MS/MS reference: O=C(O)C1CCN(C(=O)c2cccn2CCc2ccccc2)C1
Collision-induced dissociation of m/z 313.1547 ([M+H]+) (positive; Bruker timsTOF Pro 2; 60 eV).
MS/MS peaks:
mz abundance
77.039 331
79.055 250
103.055 497
105.071 999
131.050 192
152.063 118
168.082 250
180.082 170
Collision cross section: 169.5
